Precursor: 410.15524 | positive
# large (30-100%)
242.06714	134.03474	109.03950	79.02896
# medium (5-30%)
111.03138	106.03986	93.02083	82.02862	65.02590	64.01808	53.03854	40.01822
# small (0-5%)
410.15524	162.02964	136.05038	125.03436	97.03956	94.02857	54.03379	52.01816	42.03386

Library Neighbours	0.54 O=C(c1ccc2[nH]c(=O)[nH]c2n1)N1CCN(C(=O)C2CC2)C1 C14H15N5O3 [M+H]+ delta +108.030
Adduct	[M+H]+
Formula	C17H18F3N7O2
Smiles	Cc1c(C(=O)N2CCN(CC(F)(F)F)CC2)cnn1-c1nn2cccc2c(=O)[nH]1
Instrument	Orbitrap ID-X, MSn scans merged into one pseudo-MS2
Collision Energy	NCE 20/30/40/60 merged
